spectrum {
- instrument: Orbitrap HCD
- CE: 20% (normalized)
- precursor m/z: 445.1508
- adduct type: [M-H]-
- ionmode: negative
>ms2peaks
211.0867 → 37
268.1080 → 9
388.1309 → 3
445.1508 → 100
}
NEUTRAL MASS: 446.1590
FORMULA: C24H22N4O5
FRAGMENTS: 388.1309 C22H18N3O4-, 268.1080 C15H14N3O2-
RDBE: 16
SMILES: Cn1c(=O)c2cc(C(=O)Nc3ccc4c(c3)OCCO4)n(Cc3ccccc3)c2n(C)c1=O
